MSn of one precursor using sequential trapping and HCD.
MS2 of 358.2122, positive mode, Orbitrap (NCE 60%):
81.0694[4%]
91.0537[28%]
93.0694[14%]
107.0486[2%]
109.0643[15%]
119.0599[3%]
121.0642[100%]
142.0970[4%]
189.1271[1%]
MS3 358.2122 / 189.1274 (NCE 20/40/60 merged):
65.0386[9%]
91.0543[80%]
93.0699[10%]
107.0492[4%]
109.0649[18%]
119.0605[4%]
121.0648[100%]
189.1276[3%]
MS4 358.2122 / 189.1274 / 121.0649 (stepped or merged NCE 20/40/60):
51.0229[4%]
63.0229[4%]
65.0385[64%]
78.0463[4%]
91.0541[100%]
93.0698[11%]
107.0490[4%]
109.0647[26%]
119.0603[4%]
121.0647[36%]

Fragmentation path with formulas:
C20H28N3O3+, minus C7H11N3O2 gives C13H17O+, minus C5H8 gives C8H9O+
ADDUCT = [M+H]+
FORMULA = C20H27N3O3
SMILES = COc1ccccc1C1(C(=O)N2CCN3C(=O)NCC3C2)CCCCC1
